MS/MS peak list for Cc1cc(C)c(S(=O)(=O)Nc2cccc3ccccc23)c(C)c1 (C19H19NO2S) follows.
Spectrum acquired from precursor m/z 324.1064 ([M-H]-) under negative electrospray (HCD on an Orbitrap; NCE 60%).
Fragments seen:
135.0808 <3>
137.0423 <2> C8H9S-
140.0499 <31> C10H6N-
141.0577 <100> C10H7N-
142.0653 <3> C10H8N-
165.0371 <15> C9H9OS-
260.1437 <3>
324.1053 <3> C19H18NO2S-
